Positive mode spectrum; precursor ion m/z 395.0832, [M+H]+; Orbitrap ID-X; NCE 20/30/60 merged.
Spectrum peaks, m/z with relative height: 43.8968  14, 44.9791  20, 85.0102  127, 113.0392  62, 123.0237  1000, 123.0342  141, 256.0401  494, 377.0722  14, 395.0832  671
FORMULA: C19H14F4N2OS
FRAGMENTS: 256.0401 C12H9F3NS+, 123.0237 C7H4FO+
GROUPS: amide; benzene ring; thiazole; trifluoromethyl; aryl fluoride
SMILES: O=C(NCCc1csc(-c2ccc(C(F)(F)F)cc2)n1)c1ccc(F)cc1
